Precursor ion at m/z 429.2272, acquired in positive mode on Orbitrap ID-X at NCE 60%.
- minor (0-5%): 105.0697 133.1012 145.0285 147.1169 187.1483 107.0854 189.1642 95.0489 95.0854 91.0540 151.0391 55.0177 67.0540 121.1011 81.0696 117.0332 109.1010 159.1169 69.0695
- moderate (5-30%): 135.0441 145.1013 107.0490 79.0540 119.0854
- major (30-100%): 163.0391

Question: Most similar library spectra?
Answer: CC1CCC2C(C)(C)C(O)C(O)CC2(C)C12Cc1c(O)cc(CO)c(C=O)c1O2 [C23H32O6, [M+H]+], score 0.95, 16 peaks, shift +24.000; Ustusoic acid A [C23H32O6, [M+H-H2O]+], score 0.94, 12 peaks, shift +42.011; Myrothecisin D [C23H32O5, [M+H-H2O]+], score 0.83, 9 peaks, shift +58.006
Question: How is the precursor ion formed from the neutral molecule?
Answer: [M+H-H2O]+
Question: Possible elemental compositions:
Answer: C25H34O7 (+0.1 ppm), C26H33ClF2N2 (+1.0 ppm), C19H35F4N2O3P (-3.7 ppm), C20H35ClF4N2O2 (-4.1 ppm); 66 CHNOPSFCl formulas within 5 ppm
Question: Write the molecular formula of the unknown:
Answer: C25H34O7
Question: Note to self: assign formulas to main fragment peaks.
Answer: 163.0391 C9H7O3+; 145.1013 C11H13+; 135.0441 C8H7O2+; 133.1012 C10H13+; 119.0854 C9H11+; 107.0490 C7H7O+; 105.0697 C8H9+; 79.0540 C6H7+
Question: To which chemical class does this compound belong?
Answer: Organoheterocyclic compounds / Benzofurans
Question: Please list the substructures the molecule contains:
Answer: ester; aldehyde; phenol; alcohol; benzene ring
Question: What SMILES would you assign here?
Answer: CC(=O)OC1C(O)CC2(C)C(CCC(C)C23Cc2c(O)cc(CO)c(C=O)c2O3)C1(C)C
Question: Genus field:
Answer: Stachybotrys
